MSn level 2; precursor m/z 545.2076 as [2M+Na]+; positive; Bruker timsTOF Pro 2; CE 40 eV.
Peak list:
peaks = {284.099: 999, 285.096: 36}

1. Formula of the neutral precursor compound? C11H14F3N3O
2. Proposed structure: FC(F)(F)CC1CCCN(C(=O)c2cnc[nH]2)C1
3. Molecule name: 1-(1H-imidazole-5-carbonyl)-3-(2,2,2-trifluoroethyl)piperidine
